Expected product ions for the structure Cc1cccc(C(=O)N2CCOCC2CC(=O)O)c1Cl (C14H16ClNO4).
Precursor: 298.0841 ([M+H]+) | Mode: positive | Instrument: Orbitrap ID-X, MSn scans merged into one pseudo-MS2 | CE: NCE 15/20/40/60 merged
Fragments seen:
63.023:9
65.039:3 <C5H5+>
72.984:4
86.060:3 <C4H8NO+>
89.039:38 <C7H5+>
90.046:16 <C7H6+>
99.000:23
125.015:67 <C7H6Cl+>
153.010:100 <C8H6ClO+>
196.052:2 <C10H11ClNO+>
238.063:22 <C12H13ClNO2+>
280.074:21 <C14H15ClNO3+>
298.084:13 <C14H17ClNO4+>
